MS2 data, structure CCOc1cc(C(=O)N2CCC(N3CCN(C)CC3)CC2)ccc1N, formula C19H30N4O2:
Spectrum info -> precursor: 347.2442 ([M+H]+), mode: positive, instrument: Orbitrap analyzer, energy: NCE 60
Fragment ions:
peak 80.0492 I=34
peak 108.0441 I=65
peak 135.0314 I=22
peak 136.0391 I=633
peak 136.0755 I=37
peak 164.0705 I=999
peak 206.1653 I=35
